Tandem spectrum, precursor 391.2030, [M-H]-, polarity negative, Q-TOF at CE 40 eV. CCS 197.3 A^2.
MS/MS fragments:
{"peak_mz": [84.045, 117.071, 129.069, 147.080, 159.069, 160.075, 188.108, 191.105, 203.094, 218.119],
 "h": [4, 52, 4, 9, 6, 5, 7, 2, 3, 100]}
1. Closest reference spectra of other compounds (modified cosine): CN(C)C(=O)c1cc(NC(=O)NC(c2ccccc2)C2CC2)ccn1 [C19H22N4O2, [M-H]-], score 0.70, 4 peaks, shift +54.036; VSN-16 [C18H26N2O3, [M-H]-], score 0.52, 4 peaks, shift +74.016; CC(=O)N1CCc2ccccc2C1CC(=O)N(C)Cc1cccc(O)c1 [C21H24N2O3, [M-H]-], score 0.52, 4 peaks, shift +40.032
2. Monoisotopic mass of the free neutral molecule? 392.2100
3. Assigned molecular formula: C24H28N2O3
4. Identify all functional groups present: amide; methoxy; benzene ring
5. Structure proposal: COc1cccc(C2(CNC(=O)CC3c4ccccc4CCN3C(C)=O)CC2)c1
